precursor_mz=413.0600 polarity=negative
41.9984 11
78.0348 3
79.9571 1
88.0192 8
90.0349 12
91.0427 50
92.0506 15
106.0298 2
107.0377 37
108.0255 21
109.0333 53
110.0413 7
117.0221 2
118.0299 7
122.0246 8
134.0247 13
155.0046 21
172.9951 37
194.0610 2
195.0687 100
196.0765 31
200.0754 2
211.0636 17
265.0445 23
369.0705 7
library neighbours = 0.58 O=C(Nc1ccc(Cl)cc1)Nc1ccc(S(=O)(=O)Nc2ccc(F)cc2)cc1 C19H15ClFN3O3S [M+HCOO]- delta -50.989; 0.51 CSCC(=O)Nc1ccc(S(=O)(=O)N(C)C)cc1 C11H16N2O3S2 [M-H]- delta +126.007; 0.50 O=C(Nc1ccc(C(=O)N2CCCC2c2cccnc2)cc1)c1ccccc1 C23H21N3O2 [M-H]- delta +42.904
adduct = [M-H]-
formula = C20H15FN2O5S
smiles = O=C(O)c1ccccc1C(=O)Nc1ccc(S(=O)(=O)Nc2ccc(F)cc2)cc1
name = 2-({4-[(4-fluoroanilino)sulfonyl]anilino}carbonyl)benzoic acid
instrument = Orbitrap ID-X, MSn scans merged into one pseudo-MS2
collision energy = NCE 20/30/40/60 merged
